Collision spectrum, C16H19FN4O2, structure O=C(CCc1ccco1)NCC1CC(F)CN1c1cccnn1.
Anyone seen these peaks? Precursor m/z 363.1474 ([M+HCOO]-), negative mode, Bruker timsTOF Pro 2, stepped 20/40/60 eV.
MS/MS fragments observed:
INTENSE, >30% at m/z 95.0493; 297.1350.
MODERATE, 5-30% at m/z 138.0545; 317.1424.
FAINT, <5% at m/z 93.0337; 146.0721.
